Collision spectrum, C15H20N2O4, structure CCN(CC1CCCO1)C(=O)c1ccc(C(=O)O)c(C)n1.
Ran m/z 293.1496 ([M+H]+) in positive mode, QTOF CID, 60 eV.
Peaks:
strong (>30%): 118.029 [C7H4NO+] 90.034 [C6H4N+] 136.039 [C7H6NO2+] 93.034 [C6H5O+] 108.045 [C6H6NO+] 80.050 [C5H6N+] 94.029 [C5H4NO+]
medium (5-30%): 163.050 [C8H7N2O2+] 65.038 [C5H5+] 63.022 84.081 [C5H10N+] 92.050 [C6H6N+] 66.034 [C4H4N+]
weak (<5%): 81.034 [C5H5O+] 67.054 [C5H7+] 112.112 [C7H14N+]
